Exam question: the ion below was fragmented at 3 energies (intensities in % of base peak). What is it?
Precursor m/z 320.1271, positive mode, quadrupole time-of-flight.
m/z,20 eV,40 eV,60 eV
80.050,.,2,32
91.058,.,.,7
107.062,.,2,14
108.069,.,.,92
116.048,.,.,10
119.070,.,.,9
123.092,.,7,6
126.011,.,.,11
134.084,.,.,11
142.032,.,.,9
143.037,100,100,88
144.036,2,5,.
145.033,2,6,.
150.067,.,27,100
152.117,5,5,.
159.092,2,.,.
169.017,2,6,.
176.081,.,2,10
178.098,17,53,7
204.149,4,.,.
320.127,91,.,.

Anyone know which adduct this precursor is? [M+H]+
Assigned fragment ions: 178.098 C9H12N3O+, 143.037 C6H8ClN2+, 134.084 C8H10N2+, 126.011 C6H5ClN+, 116.048 C8H6N+, 108.069 C6H8N2+, 80.050 C5H6N+
Identify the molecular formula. C15H18ClN5O
Translate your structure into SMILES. CCNc1cc(CNC(=O)Nc2ccnc(C)c2Cl)ccn1
